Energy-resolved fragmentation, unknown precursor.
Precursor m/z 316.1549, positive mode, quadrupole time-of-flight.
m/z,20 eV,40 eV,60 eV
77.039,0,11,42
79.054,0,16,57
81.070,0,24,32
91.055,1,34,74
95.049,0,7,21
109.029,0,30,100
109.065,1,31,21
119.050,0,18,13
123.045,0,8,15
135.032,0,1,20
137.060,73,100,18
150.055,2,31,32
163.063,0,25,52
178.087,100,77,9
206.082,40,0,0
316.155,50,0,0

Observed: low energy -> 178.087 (C10H12NO2+) base peak; high energy -> 109.029 (C6H5O2+) base peak.
Question: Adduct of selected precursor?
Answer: [M+H]+
Question: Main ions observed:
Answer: 206.082 C11H12NO3+, 178.087 C10H12NO2+, 163.063 C9H9NO2+, 150.055 C8H8NO2+, 137.060 C8H9O2+, 135.032 C7H5NO2+, 123.045 C7H7O2+, 119.050 C8H7O+
Question: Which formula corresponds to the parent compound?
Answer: C18H21NO4
Question: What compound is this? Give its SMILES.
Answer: c1(C(C)C)ccoc1C(=O)N1CC(C)Oc2ccc(OC)cc21
